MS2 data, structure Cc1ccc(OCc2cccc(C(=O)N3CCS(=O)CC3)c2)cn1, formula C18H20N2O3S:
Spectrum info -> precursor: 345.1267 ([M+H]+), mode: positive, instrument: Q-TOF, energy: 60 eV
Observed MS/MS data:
65.0391 31
89.0385 207
90.0464 999
91.0542 403
103.0556 20
118.0411 377
119.0490 164
131.0488 31
155.0733 24
CCS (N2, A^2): 172.3
